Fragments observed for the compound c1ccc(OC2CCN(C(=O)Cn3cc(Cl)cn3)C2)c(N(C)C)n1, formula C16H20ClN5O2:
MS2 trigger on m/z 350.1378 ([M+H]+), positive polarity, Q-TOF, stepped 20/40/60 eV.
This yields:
m/z 95.0374 intensidad 22
m/z 96.0456 intensidad 64 C5H6NO+
m/z 109.0531 intensidad 22
m/z 115.0067 intensidad 115 C4H4ClN2+
m/z 123.0560 intensidad 23 C6H7N2O+
m/z 124.0642 intensidad 230
m/z 137.0719 intensidad 37
m/z 139.0877 intensidad 457 C7H11N2O+
m/z 149.0718 intensidad 28 C8H9N2O+
m/z 208.1455 intensidad 21 C11H18N3O+
m/z 212.0594 intensidad 28 C9H11ClN3O+
m/z 350.1388 intensidad 1000 C16H21ClN5O2+
